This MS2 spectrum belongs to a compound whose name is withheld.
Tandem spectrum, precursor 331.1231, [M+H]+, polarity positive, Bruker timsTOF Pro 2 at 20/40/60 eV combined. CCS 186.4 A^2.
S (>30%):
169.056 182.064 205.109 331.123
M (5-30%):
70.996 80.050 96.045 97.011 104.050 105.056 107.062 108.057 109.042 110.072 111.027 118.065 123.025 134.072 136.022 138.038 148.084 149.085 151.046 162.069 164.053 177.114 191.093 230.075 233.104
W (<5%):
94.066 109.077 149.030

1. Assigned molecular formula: C16H18N4O2S
2. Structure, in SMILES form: Cn1cc(-c2cc(CN3CCOC(c4cccs4)C3)on2)cn1
3. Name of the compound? 4-{[3-(1-methyl-1H-pyrazol-4-yl)-1,2-oxazol-5-yl]methyl}-2-(thiophen-2-yl)morpholine
